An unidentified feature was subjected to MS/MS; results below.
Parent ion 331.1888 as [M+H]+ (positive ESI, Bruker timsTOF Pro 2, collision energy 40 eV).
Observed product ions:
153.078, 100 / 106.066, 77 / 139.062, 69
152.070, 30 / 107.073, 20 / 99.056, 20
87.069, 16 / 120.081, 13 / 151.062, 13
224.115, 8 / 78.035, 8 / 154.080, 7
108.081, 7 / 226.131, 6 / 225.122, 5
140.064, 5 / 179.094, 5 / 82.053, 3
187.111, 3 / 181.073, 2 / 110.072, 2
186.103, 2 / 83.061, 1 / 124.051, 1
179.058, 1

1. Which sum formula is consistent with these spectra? C16H22N6O2
2. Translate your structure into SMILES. CC(c1ccccn1)N1CCn2c(nn(CC(=O)N(C)C)c2=O)C1
